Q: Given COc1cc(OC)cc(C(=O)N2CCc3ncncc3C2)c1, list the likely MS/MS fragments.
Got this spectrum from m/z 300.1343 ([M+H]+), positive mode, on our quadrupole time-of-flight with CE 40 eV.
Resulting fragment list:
mz,intensity,formula
77.039,10,C6H5+
79.055,2,C6H7+
80.050,5,
92.026,3,
94.042,4,
107.014,4,
107.050,17,C7H7O+
107.061,30,C6H7N2+
109.066,7,C7H9O+
119.061,7,C7H7N2+
122.037,54,
137.060,88,C8H9O2+
155.070,3,
165.055,100,C9H9O3+
185.071,3,
214.074,3,
255.114,3,
CCS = 179.8
